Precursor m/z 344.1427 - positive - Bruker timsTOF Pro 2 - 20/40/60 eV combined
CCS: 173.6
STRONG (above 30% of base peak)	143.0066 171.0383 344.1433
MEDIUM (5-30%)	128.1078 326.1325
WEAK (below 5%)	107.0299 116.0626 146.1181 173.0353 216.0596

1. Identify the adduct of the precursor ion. [M+H]+
2. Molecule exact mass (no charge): 343.1350
3. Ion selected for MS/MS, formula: C17H24ClFNO3+
4. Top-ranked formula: C17H23ClFNO3
5. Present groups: amide; alcohol; benzene ring; aryl fluoride; aryl chloride
6. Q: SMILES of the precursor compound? CC(C)(C(=O)NCC1(CCO)CCOC1)c1ccc(Cl)cc1F
